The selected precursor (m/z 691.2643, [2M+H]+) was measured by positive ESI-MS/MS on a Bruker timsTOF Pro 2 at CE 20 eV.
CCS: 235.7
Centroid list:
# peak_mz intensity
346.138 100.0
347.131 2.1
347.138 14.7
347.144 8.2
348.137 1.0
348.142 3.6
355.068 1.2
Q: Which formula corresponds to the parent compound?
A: C18H17F2N3O2
